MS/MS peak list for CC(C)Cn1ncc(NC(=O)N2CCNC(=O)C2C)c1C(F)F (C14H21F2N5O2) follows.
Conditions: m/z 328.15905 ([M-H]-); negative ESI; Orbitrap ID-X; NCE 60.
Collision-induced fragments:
peak_mz=41.99805 i=1000, peak_mz=111.05607 i=89, peak_mz=133.02739 i=149
